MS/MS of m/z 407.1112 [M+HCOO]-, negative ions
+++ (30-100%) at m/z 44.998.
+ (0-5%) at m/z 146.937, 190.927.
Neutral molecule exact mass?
362.1125
Candidate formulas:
C16H16F2N6S (+1.3 ppm), C15H18ClF3N4O (+2.4 ppm), C13H15ClN10O (+3.1 ppm), C9H20ClFN6O6 (+3.6 ppm); 56 CHNOPSFCl formulas within 5 ppm
Proposed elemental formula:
C16H16F2N6S
What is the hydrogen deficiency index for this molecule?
11
Candidate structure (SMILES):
CSc1nc(C(F)F)cc(N2CCN(c3ccc(C#N)nc3)CC2)n1
Instrument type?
Orbitrap ID-X
Collision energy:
NCE 20%
